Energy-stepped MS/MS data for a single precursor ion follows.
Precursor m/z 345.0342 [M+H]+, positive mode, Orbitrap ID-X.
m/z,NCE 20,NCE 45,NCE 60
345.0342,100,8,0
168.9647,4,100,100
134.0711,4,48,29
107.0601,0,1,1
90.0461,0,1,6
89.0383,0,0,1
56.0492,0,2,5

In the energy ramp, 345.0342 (C15H14BrN4O+) starts as the base peak and 168.9647 (C7H6Br+) ends as it.
1. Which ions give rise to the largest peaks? 168.9647 C7H6Br+, 134.0711 C7H8N3+
2. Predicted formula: C15H13BrN4O
3. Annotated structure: Cc1cn2nc(C(=O)NCc3ccc(Br)cc3)ccc2n1
